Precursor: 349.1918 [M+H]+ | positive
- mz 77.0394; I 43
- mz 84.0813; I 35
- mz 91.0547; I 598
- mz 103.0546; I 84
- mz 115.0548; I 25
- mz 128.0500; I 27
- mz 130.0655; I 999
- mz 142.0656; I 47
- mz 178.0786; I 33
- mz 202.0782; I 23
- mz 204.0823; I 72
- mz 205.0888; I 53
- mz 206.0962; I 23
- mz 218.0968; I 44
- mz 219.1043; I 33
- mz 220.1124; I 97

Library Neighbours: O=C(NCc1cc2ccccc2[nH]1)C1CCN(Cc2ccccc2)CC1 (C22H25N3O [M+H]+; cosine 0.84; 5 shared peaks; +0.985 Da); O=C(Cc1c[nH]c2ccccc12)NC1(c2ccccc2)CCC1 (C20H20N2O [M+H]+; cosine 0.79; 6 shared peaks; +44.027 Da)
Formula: C22H24N2O2
Fragments: 142.0656 C10H8N+; 130.0655 C9H8N+; 103.0546 C8H7+; 91.0547 C7H7+; 84.0813 C5H10N+; 77.0394 C6H5+
Diagnostic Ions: 130.0655 = indolylmethyl (quinolinium), 91.0547 = benzyl/tropylium, 84.0813 = tetrahydropyridinium (piperidine type), 77.0394 = phenyl
Smiles: O=C(Cc1c[nH]c2ccccc12)N1CCC(OCc2ccccc2)CC1
Instrument: Bruker timsTOF Pro 2
Collision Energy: 60 eV
Ccs: 188.7
